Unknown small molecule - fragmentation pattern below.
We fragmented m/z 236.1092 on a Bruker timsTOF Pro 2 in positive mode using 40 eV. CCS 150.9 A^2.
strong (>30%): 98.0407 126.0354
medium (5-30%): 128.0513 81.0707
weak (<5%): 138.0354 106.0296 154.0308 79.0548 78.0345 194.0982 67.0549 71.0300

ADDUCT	[M+H-H2O]+
NEUTRAL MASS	253.1114
FORMULA	C13H16FNO3
GROUPS	amide, phenol, alcohol, benzene ring, aryl fluoride
SMILES	O=C(CC1(O)CCCC1)Nc1c(O)cccc1F
